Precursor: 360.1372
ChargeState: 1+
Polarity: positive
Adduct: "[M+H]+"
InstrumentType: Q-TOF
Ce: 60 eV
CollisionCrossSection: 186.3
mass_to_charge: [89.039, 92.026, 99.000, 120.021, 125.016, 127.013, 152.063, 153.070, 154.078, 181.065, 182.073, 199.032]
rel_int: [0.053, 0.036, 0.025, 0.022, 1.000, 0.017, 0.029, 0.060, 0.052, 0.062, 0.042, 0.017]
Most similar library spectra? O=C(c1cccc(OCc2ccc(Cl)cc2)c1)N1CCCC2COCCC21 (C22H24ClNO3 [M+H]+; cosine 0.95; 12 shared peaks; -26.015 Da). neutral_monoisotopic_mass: 359.1288. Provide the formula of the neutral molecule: C20H22ClNO3. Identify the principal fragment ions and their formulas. 181.065 C13H9O+, 154.078 C12H10+, 153.070 C12H9+, 125.016 C7H6Cl+, 89.039 C7H5+. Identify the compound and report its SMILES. CN(CC1CCOC1)C(=O)c1cccc(OCc2ccc(Cl)cc2)c1.
